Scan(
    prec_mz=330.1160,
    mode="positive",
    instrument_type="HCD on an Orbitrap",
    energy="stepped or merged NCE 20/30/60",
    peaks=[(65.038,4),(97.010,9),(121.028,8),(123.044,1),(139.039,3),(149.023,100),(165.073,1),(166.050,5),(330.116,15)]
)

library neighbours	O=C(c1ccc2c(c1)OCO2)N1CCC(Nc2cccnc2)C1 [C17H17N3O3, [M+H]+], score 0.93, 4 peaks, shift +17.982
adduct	[M+H]+
formula	C18H19NO3S
precursor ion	C18H20NO3S+
smiles	O=C(NCC1(c2ccsc2)CCCC1)c1ccc2c(c1)OCO2
